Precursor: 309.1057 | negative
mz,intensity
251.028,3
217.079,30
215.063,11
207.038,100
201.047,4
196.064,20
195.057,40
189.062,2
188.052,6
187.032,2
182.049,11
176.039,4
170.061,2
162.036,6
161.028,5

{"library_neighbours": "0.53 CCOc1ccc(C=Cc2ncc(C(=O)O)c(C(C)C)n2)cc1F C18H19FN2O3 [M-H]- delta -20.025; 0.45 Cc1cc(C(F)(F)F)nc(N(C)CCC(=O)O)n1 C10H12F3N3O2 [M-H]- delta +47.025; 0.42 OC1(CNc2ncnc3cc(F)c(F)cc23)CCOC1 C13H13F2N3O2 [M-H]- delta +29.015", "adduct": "[M-H]-", "neutral_mass": "310.1129", "formula": "C15H16F2N2O3", "precursor_ion": "C15H15F2N2O3-", "fragments": "217.079 C12H10FN2O-, 215.063 C12H8FN2O-, 207.038 C10H5F2N2O-, 201.047 C11H6FN2O-, 188.052 C11H7FNO-", "smiles": "CCCNc1c(F)cc2c(=O)c(C(=O)O)cn(CC)c2c1F", "instrument": "Orbitrap ID-X", "collision_energy": "NCE 60%"}
